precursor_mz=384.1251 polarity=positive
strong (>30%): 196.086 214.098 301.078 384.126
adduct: [M+Na]+
candidate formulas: C11H23Cl2F2N7 (-0.3 ppm), C12H29ClN3O3PS (+0.8 ppm), C19H23NO4S (+3.0 ppm), C11H28ClN5O2S2 (-3.9 ppm); 39 CHNOPSFCl formulas within 5 ppm
formula: C19H23NO4S
precursor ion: C19H23NNaO4S+
fragments: 301.078 C16H15NO3S+
smiles: C12CC(C)=C(C)CC1C(=O)N(c1sc(C)c(C)c1C(=O)OCC)C2=O
instrument: Orbitrap ID-X
collision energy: merged NCE 20/45/60
